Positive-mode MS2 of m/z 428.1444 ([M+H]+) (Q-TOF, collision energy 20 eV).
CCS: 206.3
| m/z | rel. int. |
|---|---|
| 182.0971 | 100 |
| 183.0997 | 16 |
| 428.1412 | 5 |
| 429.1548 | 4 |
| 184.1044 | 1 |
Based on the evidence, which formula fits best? C22H22FN3O3S. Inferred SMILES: CN(CC(=O)N1CC=C(c2c[nH]c3ccccc23)CC1)S(=O)(=O)c1ccc(F)cc1.
